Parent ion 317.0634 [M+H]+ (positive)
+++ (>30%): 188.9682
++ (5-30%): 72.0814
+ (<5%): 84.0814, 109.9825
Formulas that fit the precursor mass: C12H16N2O4S2 (+3.1 ppm), C11H12N2O9 (+5.8 ppm), C16H12O7 (-6.9 ppm), C8H14ClFN4O6 (-7.8 ppm); 83 CHNOPSFCl formulas within 10 ppm. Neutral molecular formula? C12H16N2O4S2. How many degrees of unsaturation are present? 6. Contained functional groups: amide; sulfone; pyrrolidine; thiophene. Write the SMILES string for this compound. CS(=O)(=O)c1cc(C(=O)NCC(=O)N2CCCC2)cs1. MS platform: Bruker timsTOF Pro 2. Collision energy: 40 eV. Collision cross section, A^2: 178.7.
